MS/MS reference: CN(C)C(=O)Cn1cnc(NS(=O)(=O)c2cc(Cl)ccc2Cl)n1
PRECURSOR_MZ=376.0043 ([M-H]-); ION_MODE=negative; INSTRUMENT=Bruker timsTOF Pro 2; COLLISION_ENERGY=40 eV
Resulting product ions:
  254.975,100 C8H4ClN4O2S-
  225.982,81
  144.962,73 C6H3Cl2-
  190.005,27
  208.923,14 C6H3Cl2O2S-
  224.974,8
  248.931,7
  289.945,4
  376.003,3 C12H12Cl2N5O3S-
  294.971,2 C10H4ClN4O3S-
